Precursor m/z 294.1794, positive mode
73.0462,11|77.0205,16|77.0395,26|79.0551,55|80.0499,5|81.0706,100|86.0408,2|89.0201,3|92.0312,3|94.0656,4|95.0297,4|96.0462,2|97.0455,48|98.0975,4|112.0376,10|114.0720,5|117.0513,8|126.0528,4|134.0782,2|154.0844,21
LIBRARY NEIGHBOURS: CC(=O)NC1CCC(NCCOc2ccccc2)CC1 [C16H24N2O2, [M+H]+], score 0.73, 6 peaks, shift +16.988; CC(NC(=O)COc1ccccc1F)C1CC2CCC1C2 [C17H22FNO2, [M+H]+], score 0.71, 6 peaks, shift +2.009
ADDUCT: [M+H]+
FORMULA: C13H22F3N3O
PRECURSOR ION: C13H23F3N3O+
FRAGMENTS: 154.0844 C6H11F3N+, 117.0513 C6H7F2+, 81.0706 C6H9+, 77.0205 C3H3F2+, 73.0462 C4H6F+
SMILES: CC1(CC(F)(F)F)CN(C(=O)NC2CCC(CN)C2)C1
INSTRUMENT: Bruker timsTOF Pro 2
COLLISION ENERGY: 60 eV
CCS: 172.6
